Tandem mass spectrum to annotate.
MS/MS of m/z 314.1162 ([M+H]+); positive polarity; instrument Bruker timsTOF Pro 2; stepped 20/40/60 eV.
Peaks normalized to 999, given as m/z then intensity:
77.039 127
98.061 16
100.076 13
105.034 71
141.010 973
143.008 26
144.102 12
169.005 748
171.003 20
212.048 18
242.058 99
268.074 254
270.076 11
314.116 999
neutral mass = 313.1081
precursor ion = C15H21ClNO4+
fragments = 268.074 C13H15ClNO3+, 242.058 C11H13ClNO3+, 169.005 C8H6ClO2+, 141.010 C7H6ClO+, 77.039 C6H5+
neutral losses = C2H6O (ethanol) to 268.074
diagnostic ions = 105.034 = benzoyl; 77.039 = phenyl
formula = C15H20ClNO4
smiles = CCOCC1CN(Cc2ccc(C(=O)O)c(Cl)c2)CCO1
name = 2-chloro-4-{[2-(ethoxymethyl)morpholin-4-yl]methyl}benzoic acid
